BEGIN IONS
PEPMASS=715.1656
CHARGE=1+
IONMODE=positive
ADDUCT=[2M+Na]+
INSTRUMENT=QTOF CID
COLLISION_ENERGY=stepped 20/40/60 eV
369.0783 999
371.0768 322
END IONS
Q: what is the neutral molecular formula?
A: C18H16ClFN2O2
